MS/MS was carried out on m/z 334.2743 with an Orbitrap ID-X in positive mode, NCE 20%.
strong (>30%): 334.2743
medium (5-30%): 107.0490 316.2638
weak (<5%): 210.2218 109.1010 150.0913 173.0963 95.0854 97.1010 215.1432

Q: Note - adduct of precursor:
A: [M+H]+
Q: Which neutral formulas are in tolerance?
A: C21H35NO2 (+0.7 ppm), C14H35N7S (-1.3 ppm), C18H36FNO3 (-2.7 ppm), C16H36ClN5 (+3.3 ppm)
Q: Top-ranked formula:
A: C21H35NO2
Q: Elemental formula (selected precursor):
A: C21H36NO2+
Q: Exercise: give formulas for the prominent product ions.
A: 316.2638 C21H34NO+; 107.0490 C7H7O+
Q: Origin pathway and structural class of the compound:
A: Alkaloids / Peptide alkaloids / Simple amide alkaloids
Q: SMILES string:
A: CCC(C)CC(C)C=CCCC(O)C(Cc1ccc(O)cc1)NC
Q: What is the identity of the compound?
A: 4-[(E)-3-Hydroxy-8,10-dimethyl-2-(methylamino)dodec-6-enyl]phenol
Q: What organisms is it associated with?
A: Pseudallescheria boydii
